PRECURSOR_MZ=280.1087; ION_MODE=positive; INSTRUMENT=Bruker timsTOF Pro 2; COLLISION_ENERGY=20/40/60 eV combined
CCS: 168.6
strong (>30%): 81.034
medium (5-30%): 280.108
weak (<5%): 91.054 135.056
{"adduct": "[M+H]+", "neutral_mass": "279.1008", "candidate_formulas": "C9H13N9S (-0.1 ppm), C16H13N3O2 (+2.3 ppm), C9H18FN5S2 (+9.5 ppm); 25 CHNOPSFCl formulas within 10 ppm", "formula": "C16H13N3O2", "fragments": "81.034 C5H5O+", "smiles": "N#Cc1nc(Cc2ccccc2)oc1NCc1ccco1", "name": "2-benzyl-5-{[(furan-2-yl)methyl]amino}-1,3-oxazole-4-carbonitrile"}
